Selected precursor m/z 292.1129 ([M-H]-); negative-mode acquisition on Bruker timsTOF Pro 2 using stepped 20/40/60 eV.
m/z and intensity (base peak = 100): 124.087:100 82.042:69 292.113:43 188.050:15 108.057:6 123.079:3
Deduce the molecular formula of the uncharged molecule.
C14H19N3O2S
Predicted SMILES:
c1ccccc1CCS(=O)(=O)Nc1ccnn1C(C)C
